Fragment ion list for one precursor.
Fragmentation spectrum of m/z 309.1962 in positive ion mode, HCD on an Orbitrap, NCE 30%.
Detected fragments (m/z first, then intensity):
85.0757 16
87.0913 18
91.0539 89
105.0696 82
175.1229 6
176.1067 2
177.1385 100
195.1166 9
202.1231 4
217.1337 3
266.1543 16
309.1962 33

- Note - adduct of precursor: [M+H]+
- Formula: C20H24N2O
- Give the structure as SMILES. CC(C(=O)N1CCN(Cc2ccccc2)CC1)c1ccccc1
- Compound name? 1-benzyl-4-(2-phenylpropanoyl)piperazine
